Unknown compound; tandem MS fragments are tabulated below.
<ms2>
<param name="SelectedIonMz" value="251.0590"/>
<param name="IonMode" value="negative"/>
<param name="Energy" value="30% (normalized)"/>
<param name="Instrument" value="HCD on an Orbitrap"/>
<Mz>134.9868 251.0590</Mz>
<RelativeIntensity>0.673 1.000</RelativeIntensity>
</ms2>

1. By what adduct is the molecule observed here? [M-H]-
2. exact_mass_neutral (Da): 252.0666
3. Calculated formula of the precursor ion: C12H12ClN2O2-
4. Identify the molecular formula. C12H13ClN2O2
5. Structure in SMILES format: CNC(=O)c1ccc(Cl)c(NC(=O)C2CC2)c1
